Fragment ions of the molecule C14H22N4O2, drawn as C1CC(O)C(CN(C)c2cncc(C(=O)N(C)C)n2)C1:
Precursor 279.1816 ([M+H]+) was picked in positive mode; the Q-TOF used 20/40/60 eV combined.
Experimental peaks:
       idx        m/z  Rel. Int.
         1   134.0968        176
         2   165.1036        127
         3   166.1102        114
         4   181.1090        113
         5   188.1187        184
         6   193.1089        970
         7   261.1715       1000
         8   279.1822        309
